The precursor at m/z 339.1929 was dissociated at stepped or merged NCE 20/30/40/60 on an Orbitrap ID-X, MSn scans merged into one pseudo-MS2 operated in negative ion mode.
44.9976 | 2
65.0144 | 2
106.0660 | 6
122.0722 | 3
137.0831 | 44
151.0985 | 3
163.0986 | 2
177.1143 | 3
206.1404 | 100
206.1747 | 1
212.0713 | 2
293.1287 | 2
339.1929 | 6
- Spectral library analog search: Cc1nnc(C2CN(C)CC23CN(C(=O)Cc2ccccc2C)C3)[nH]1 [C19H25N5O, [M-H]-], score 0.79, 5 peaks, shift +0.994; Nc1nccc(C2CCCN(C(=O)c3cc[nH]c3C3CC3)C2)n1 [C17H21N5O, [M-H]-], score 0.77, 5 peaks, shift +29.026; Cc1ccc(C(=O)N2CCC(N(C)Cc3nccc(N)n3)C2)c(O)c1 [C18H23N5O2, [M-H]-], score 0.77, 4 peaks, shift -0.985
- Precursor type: [M-H]-
- What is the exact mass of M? 340.2012
- Which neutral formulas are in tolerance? C13H24F4N6 (+0.9 ppm), C18H24N6O (-2.9 ppm), C12H29ClN6O3 (+3.6 ppm); 18 CHNOPSFCl formulas within 5 ppm
- Give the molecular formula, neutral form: C18H24N6O
- Fragment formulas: 206.1404 C10H16N5-, 137.0831 C6H9N4-, 106.0660 C7H8N-
- Annotated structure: Cc1cccc(NC(=O)N2CCN(c3cnnc(N(C)C)c3)CC2)c1
